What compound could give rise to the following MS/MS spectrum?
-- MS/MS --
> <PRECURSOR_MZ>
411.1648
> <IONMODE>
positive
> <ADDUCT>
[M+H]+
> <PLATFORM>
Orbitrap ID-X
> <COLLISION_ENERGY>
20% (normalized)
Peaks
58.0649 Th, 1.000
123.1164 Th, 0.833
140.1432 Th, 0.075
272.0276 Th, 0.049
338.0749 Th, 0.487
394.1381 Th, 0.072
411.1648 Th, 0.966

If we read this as [M+H]+, the neutral should be 411.1648 - 1.0073 = 410.1575 Da.
The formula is C20H31BrN2O2 (+1.5 ppm, RDBE 6).
Fragment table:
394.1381 C20H29BrNO2+, loss of ammonia (H3N)
338.0749 C16H21BrNO2+, loss of C4H11N
140.1432 C9H18N+, loss of C11H14BrNO2
123.1164 C9H15+, loss of C11H17BrN2O2
58.0649 C3H8N+, loss of C17H24BrNO2
Candidate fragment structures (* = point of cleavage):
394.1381 *C(C)(C)CC(CC(*)(C)C)NC(=O)COc1ccc(C(C)C)cc1Br
140.1432 *C1CC(C)(C)NC(C)(C)C1
The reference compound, CC(C)c1ccc(OCC(=O)NC2CC(C)(C)NC(C)(C)C2)c(Br)c1, has the formula C20H31BrN2O2.
